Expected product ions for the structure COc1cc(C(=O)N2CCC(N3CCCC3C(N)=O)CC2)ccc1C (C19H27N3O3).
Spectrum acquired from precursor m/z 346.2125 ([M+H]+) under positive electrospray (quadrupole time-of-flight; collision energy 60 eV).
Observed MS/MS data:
| m/z | rel. int. |
|---|---|
| 65.039 | 3 |
| 70.065 | 3 |
| 77.039 | 24 |
| 91.055 | 100 |
| 93.071 | 5 |
| 105.034 | 5 |
| 106.042 | 13 |
| 110.097 | 17 |
| 121.066 | 49 |
| 135.080 | 3 |
| 149.061 | 74 |
Collision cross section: 192.1
